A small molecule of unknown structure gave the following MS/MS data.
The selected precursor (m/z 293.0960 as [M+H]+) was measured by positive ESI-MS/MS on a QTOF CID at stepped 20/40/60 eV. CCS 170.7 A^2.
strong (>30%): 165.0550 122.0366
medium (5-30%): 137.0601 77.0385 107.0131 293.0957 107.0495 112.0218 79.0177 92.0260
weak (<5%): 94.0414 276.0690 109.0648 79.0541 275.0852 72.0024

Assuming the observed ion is [M+H]+, M is 293.0960 - 1.0073 = 292.0887 Da.
A 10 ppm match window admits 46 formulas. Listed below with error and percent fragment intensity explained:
C14H16N2O3S +1.9 ppm, 100%
C11H17FN2O4S -2.0 ppm, 97%
C12H18FO5P +3.9 ppm, 95%
C9H17ClN6OS +4.8 ppm, 97%
C8H17N6O2PS +5.5 ppm, 97%
Equal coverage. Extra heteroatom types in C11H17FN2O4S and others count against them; C14H16N2O3S stands (+1.9 ppm, RDBE 8).
Sub-formulas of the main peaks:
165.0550 C9H9O3+, loss of C5H8N2S
137.0601 C8H9O2+, loss of C6H8N2OS
122.0366 C7H6O2+, loss of C7H11N2OS
107.0495 C7H7O+, loss of C7H10N2O2S
77.0385 C6H5+, loss of C8H12N2O3S; phenyl
Structural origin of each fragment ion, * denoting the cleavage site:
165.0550 *C(=O)c1cc(OC)cc(OC)c1
137.0601 *c1cc(OC)cc(OC)c1
Note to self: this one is COc1cc(OC)cc(C(=O)NCc2nc(C)cs2)c1, C14H16N2O3S.
